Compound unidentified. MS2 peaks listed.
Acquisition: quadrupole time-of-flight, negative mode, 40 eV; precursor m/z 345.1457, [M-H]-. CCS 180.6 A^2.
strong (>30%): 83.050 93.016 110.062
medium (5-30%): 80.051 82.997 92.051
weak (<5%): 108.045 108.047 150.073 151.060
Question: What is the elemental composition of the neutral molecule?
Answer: C16H24F2N2O2S
Question: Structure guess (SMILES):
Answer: CC(C)CC(NC(=O)N1CCOC(C)(C(F)F)C1)c1cccs1
